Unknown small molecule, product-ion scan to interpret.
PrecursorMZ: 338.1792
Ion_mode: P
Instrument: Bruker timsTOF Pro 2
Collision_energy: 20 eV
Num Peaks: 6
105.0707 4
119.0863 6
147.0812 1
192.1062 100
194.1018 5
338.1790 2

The [M+H]+ assignment implies a neutral mass of 338.1792 - 1.0073 = 337.1719 Da.
Taking C18H27NO3S from the 29 candidates at 10 ppm (+2.3 ppm error, RDBE 6).
Annotated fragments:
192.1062 C8H18NO2S+, loss of C10H10O
119.0863 C9H11+, loss of C9H17NO3S
105.0707 C8H9+, loss of C10H19NO3S
Portions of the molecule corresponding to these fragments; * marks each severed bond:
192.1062 *N(C)C1CCCCC1S(C)(=O)=O
119.0863 *CCc1ccc(C)cc1
105.0707 *Cc1ccc(C)cc1
Spectrum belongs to N-(2-methanesulfonylcyclohexyl)-N-methyl-3-(4-methylphenyl)propanamide (C18H27NO3S); structure given as Cc1ccc(CCC(=O)N(C)C2CCCCC2S(C)(=O)=O)cc1.
